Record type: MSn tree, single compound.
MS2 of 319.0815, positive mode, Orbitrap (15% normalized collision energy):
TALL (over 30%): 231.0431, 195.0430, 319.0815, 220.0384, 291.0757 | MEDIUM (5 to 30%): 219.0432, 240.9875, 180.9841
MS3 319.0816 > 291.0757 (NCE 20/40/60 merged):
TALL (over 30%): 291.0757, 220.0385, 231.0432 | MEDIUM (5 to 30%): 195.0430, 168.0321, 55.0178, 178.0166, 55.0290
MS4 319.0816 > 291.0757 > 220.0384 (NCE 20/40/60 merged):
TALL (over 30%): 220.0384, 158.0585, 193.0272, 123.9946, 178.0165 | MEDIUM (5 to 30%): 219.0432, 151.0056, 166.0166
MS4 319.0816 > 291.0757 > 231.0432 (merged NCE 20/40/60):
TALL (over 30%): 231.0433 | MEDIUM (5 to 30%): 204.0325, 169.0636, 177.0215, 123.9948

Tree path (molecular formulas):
C12H12ClN8O+ -(N2)-> C12H12ClN6O+ -(C3H5NO)-> C9H7ClN5+
C12H12ClN8O+ -(N2)-> C12H12ClN6O+ -(CH4N2O)-> C11H8ClN4+
{"adduct": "[M+H]+", "formula": "C12H11ClN8O", "smiles": "O=C(CCn1cnnn1)Nc1cc(Cl)ccc1-n1cncn1"}
